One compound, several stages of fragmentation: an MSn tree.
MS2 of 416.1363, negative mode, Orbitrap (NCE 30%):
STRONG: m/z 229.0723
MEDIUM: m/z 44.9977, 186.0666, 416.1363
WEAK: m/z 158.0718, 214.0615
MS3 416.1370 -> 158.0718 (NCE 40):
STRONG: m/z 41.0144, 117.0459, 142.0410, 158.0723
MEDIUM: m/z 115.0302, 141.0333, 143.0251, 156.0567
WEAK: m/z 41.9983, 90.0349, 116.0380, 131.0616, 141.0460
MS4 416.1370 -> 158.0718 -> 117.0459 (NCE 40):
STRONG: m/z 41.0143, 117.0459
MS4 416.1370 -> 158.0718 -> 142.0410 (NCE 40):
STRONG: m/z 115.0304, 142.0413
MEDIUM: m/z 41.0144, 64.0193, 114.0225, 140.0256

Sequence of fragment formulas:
C22H18N5O4- -(C13H10N2O4)-> C9H8N3- -(C2H3N)-> C7H5N2-
C22H18N5O4- -(C13H10N2O4)-> C9H8N3- -(CH4)-> C8H4N3-
1. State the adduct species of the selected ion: [M-H]-
2. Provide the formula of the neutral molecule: C22H19N5O4
3. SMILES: CC1(c2cccc(-c3noc(CN4CCc5ccccc5C4=O)n3)c2)NC(=O)NC1=O
